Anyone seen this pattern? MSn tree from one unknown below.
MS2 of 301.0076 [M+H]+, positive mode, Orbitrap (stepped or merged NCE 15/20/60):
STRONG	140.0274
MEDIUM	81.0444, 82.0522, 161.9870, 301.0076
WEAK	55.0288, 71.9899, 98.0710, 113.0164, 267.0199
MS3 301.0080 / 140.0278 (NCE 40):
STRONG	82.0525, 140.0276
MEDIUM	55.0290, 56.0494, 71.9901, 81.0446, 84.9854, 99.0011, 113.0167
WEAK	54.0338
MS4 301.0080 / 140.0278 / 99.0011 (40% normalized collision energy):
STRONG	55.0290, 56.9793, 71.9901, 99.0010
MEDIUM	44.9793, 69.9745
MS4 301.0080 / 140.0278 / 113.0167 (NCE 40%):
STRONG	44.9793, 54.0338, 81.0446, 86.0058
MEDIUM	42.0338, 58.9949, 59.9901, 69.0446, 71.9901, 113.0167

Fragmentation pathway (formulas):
C11H11Cl2N4S+, minus C6H5Cl2N gives C5H6N3S+, minus C2H3N gives C3H3N2S+
C11H11Cl2N4S+, minus C6H5Cl2N gives C5H6N3S+, minus CHN gives C4H5N2S+
Formula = C11H10Cl2N4S
Smiles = Cc1cc2n(n1)SC(Nc1cc(Cl)ccc1Cl)N2
Name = N-(2,5-dichlorophenyl)-6-methyl-1,2-dihydropyrazolo[1,5-b][1,2,4]thiadiazol-2-amine
